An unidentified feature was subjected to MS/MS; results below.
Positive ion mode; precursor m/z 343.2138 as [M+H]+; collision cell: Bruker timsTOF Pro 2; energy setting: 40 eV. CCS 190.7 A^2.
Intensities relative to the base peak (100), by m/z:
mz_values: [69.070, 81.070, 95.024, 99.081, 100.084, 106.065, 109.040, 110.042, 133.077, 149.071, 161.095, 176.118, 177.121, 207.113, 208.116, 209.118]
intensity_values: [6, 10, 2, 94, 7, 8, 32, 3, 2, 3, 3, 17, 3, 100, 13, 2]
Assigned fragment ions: 207.113 C11H15N2O2+, 109.040 C5H5N2O+, 99.081 C6H11O+. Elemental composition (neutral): C19H26N4O2. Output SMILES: Cc1c(C(=O)N(C)C(C)c2ccccn2)cnn1CC1CCOCC1.
